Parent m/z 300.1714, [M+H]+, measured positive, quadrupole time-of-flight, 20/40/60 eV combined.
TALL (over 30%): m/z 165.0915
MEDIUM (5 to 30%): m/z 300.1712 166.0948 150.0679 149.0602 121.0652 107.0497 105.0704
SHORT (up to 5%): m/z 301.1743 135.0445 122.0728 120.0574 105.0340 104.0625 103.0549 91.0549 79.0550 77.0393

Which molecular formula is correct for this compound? C17H21N3O2. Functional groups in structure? methoxy; aniline nitrogen; benzene ring; pyrimidine. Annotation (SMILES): COc1ccc(CNc2ncnc3c2CCC3)c(C)c1OC. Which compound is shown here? N-[(3,4-dimethoxy-2-methylphenyl)methyl]-5H,6H,7H-cyclopenta[d]pyrimidin-4-amine.
